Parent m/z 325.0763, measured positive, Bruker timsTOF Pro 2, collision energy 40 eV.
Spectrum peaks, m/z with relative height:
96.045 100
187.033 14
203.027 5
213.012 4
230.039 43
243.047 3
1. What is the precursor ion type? [M+H]+
2. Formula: C16H12N4O2S
3. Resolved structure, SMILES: Cc1cc(Cn2cnc3c(-c4ccccc4)nsc3c2=O)on1
4. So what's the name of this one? 6-[(3-methyl-1,2-oxazol-5-yl)methyl]-3-phenyl-6H,7H-[1,2]thiazolo[4,5-d]pyrimidin-7-one
